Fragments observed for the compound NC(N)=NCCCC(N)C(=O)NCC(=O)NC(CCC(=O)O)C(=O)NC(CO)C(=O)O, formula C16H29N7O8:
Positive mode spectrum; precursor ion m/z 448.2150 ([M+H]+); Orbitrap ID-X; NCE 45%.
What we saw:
> 30 %	70.0651 112.0870 169.1086
5–30 %	60.0557 71.0491 88.0757 115.0866 127.0866 140.0819 141.0659 154.0975 155.0815 157.1085 159.0767 180.0771 197.1035 215.1142 298.1515 344.1567 361.1823
